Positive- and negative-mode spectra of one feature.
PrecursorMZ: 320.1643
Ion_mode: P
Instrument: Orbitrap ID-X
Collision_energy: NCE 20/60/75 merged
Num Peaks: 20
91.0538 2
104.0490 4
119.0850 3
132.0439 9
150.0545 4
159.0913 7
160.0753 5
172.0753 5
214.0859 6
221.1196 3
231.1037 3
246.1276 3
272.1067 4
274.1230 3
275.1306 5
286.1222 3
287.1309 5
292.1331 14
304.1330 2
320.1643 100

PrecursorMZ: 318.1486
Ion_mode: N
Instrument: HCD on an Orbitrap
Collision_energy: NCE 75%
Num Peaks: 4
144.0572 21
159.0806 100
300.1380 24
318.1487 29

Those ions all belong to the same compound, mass 319.1570 from 320.1643 as [M+H]+, 319.1559 from 318.1486 as [M-H]-.
- Based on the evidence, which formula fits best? C21H21NO2
- Assigned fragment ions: from the [M-H]- precursor, 300.1380 C21H18NO-
- Putative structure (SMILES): c1c(C)cc(C)c(-c2c(O)c3cccc4c3n(c2=O)CCC4)c1C
